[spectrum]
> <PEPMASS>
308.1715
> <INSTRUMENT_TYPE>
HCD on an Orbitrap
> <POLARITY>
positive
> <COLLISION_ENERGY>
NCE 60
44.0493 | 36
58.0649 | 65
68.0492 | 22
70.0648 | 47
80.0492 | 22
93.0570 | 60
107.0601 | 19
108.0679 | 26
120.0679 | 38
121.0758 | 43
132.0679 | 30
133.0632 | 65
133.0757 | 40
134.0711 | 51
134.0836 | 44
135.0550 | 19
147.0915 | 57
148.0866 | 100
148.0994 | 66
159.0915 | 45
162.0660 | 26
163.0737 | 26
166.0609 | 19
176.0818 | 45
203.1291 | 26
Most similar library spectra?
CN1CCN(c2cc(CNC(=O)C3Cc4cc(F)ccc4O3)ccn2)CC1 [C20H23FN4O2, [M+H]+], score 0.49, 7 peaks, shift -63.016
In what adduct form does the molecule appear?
[M+H]+
Formulas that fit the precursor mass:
C12H23F2N5S (0.0 ppm), C14H21N5O3 (-0.7 ppm), C9H22ClN9O (+2.1 ppm), C9H21F4N5O2 (+3.5 ppm), C11H22FN5O4 (-4.4 ppm); 7 CHNOPSFCl formulas within 5 ppm
Formula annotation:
C14H21N5O3
The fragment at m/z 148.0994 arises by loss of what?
C5H10N3O3
Key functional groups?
amide; tertiary amine; nitro; pyridine
Structure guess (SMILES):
CNC(=O)CN1CCCN(c2nccc(C)c2[N+](=O)[O-])CC1
